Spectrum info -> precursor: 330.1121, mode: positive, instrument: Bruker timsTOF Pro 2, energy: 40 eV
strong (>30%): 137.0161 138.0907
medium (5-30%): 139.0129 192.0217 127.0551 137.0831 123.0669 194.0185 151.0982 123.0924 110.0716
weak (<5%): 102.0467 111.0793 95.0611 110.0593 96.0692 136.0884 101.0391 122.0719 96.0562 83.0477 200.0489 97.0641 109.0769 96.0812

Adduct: [M+H]+. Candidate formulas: C8H18Cl2FN9 (+0.6 ppm), C16H16ClN5O (+1.5 ppm), C13H17ClFN5O2 (-2.0 ppm), C10H18ClF2N5O3 (-5.5 ppm), C10H21Cl2N5O3 (+8.1 ppm); 61 CHNOPSFCl formulas within 10 ppm. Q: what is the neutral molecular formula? C16H16ClN5O. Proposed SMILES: Cc1nnc2n1CCN(Cc1ncc(-c3ccc(Cl)cc3)o1)C2.
